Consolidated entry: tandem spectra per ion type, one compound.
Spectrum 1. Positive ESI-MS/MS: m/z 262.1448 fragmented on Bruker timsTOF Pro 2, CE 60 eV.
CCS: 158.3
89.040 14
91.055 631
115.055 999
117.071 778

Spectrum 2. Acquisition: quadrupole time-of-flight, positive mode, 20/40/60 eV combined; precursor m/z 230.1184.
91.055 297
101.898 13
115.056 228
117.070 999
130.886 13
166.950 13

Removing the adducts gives 261.1375 from 262.1448 as [M+H]+, 261.1373 from 230.1184 as [M+H-CH3OH]+.
Chemical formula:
C15H19NO3
Annotate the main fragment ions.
from the [M+H]+ precursor, 117.071 C9H9+; 115.055 C9H7+; 91.055 C7H7+
Give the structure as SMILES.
CC(C(=O)OC)N(C)C(=O)C1CCc2ccccc21
